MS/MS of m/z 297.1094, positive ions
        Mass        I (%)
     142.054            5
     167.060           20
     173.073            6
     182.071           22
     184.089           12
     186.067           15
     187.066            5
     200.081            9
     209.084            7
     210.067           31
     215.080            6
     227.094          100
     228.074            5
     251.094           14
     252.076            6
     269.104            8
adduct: [M+H]+
formula: C14H12N6O2
smiles: CC(=O)Nc1cccc(NC(=O)c2ccc3nnnn3c2)c1
instrument: Bruker timsTOF Pro 2
collision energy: 20 eV
ccs: 239.2
